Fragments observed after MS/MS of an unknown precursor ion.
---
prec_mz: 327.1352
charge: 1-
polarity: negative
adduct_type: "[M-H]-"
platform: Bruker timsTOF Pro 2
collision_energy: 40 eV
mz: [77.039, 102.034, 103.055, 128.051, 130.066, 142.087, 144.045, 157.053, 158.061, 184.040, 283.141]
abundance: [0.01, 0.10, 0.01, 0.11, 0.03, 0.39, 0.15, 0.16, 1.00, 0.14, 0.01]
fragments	184.040 C11H6NO2-; 158.061 C10H8NO-; 157.053 C10H7NO-; 144.045 C9H6NO-; 142.087 C7H12NO2-; 130.066 C9H8N-; 128.051 C9H6N-
formula	C18H20N2O4
rdbe	10
smiles	CC1CN(C(=O)Cn2ccc(=O)c3ccccc32)CC1(C)C(=O)O
